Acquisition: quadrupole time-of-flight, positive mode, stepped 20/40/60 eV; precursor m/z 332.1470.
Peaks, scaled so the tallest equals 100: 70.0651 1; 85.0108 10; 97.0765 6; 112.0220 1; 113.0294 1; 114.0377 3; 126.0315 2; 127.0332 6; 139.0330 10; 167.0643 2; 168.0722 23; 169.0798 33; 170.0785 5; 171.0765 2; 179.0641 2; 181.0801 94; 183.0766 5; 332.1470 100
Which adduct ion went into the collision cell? [M+H]+
Monoisotopic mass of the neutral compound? 331.1388
Composition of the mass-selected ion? C14H26N3O2S2+
Main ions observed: 181.0801 C9H13N2S+, 169.0798 C8H13N2S+, 168.0722 C8H12N2S+, 139.0330 C6H7N2S+, 127.0332 C5H7N2S+, 85.0108 C4H5S+
Formula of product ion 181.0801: C9H13N2S+
Fragment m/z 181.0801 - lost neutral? C5H13NO2S
Molecular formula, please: C14H25N3O2S2
What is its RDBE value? 4
Substructure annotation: aniline nitrogen, sulfonamide, pyrrolidine, thiazole
Best-matching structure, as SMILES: CC(C)CCS(=O)(=O)NCCc1csc(N2CCCC2)n1
